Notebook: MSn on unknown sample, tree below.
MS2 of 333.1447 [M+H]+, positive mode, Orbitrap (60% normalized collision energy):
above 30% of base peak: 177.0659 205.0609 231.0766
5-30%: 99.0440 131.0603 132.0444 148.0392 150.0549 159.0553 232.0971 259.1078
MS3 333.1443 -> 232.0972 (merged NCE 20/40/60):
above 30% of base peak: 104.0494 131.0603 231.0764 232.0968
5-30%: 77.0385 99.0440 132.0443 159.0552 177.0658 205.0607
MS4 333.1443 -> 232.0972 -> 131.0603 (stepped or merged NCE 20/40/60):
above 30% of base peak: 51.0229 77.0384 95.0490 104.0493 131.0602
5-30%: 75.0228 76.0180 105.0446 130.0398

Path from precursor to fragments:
C17H21N2O5+ -(C4H7NO2)-> C13H14NO3+
1. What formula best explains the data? C17H20N2O5
2. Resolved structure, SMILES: CCOC(=O)C(CC)c1cc2n(c(=O)c1C#N)CCC21OCCO1
